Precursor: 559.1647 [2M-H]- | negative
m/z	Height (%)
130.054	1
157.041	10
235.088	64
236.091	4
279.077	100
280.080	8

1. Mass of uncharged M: 280.0848
2. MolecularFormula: C16H12N2O3
3. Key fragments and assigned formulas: 279.077 C16H11N2O3-, 235.088 C15H11N2O-, 157.041 C9H5N2O-
4. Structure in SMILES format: O=C(Nc1ccc2[nH]ccc2c1)c1cccc(C(=O)O)c1
5. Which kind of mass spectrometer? Bruker timsTOF Pro 2
6. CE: stepped 20/40/60 eV
7. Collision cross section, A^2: 232.8
